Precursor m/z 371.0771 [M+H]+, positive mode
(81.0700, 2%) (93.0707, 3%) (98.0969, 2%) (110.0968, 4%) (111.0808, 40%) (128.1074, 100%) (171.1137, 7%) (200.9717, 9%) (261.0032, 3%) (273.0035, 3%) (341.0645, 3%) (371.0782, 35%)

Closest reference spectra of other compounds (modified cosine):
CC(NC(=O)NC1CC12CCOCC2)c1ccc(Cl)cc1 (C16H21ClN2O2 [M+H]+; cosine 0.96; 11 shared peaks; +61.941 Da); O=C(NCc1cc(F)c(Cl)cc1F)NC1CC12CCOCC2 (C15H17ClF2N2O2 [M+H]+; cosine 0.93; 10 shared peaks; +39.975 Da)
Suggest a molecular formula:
C16H20BrFN2O2
What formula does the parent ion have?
C16H21BrFN2O2+
Main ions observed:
200.9717 C8H7BrF+, 128.1074 C7H14NO+, 111.0808 C7H11O+
Neutral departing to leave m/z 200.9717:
C8H14N2O2
Annotation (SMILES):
CC(NC(=O)NC1CC12CCOCC2)c1ccc(Br)cc1F
Instrument:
Bruker timsTOF Pro 2
Energy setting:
20 eV
Collision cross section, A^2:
175.1
